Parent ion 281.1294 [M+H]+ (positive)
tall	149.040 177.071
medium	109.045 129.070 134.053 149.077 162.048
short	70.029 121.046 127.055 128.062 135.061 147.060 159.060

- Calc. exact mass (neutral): 280.1223
- What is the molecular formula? C14H17FN2O3
- List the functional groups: alcohol; urea; benzene ring; furan; aryl fluoride
- Enter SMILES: Cc1c(C(C)NC(=O)NCCO)oc2ccc(F)cc12
- Instrument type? Bruker timsTOF Pro 2
- CE: 40 eV
- CCS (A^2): 234.1
